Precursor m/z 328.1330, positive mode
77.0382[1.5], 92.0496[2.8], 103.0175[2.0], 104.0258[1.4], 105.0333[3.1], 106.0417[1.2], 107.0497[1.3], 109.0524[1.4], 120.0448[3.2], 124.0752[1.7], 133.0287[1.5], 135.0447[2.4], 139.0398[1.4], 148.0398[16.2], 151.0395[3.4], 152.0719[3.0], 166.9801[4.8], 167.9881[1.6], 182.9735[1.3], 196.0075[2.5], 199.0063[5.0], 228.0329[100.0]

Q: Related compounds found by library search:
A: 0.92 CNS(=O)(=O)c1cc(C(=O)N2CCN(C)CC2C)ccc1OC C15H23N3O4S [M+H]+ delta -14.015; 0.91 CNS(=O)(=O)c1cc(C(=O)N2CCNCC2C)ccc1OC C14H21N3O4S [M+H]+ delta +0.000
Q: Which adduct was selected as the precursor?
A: [M+H]+
Q: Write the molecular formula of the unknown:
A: C14H21N3O4S
Q: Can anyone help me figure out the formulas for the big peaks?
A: 228.0329 C9H10NO4S+; 199.0063 C8H7O4S+; 148.0398 C8H6NO2+
Q: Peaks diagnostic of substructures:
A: 135.0447 = methylenedioxybenzyl or methoxybenzoyl; 105.0333 = benzoyl
Q: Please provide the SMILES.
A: O=S(=O)(NC)c1cc(C(=O)N2CCNC(C)C2)ccc1OC
Q: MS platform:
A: Bruker timsTOF Pro 2
Q: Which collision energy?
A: 40 eV
Q: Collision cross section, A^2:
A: 200.1
